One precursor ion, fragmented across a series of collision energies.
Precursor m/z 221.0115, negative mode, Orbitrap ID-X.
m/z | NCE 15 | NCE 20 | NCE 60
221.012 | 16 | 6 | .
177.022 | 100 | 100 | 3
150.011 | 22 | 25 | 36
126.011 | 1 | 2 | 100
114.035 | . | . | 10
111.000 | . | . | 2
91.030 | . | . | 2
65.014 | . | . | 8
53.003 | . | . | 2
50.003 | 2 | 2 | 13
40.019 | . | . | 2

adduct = [M-H]-
fragments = 177.022 C9H6ClN2-, 50.003 C3N-
formula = C10H7ClN2O2
smiles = O=C(O)c1cnn(-c2ccc(Cl)cc2)c1
